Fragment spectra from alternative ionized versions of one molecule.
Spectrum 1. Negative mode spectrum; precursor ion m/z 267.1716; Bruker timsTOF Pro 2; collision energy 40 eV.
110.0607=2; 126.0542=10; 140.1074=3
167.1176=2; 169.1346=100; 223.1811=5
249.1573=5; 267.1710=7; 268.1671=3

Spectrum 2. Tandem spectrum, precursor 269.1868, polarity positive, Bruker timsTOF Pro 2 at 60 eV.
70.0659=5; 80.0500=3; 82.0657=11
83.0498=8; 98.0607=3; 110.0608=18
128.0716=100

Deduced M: 268.1789 from 267.1716 as [M-H]-; 268.1795 from 269.1868 as [M+H]+.
{"formula": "C14H24N2O3", "fragments": "from the [M-H]- precursor, 223.1811 C13H23N2O-; 169.1346 C9H17N2O-; 140.1074 C8H14NO-; 126.0542 C6H8NO2-", "smiles": "CC1CCC(NC(=O)CN2CCC(C(=O)O)C2)CC1", "name": "1-{[(4-methylcyclohexyl)carbamoyl]methyl}pyrrolidine-3-carboxylic acid"}
